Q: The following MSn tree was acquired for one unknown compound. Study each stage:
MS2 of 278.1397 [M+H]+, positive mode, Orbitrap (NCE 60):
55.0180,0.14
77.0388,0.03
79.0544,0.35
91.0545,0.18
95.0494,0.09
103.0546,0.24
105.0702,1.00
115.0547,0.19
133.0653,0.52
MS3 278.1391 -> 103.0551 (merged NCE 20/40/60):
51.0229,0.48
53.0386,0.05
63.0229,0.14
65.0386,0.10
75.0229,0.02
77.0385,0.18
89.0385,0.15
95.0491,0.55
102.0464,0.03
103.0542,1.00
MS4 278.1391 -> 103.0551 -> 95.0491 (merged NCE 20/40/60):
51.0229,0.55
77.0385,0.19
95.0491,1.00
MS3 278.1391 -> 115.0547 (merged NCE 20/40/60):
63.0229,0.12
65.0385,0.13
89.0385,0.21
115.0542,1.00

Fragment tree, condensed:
C15H20NO4+ -(C7H13NO4)-> C8H7+
C15H20NO4+ -(C6H13NO4)-> C9H7+
1. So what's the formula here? C15H19NO4
2. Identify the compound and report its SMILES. CCc1ccccc1C(=O)N1CCC(OC)(C(=O)O)C1
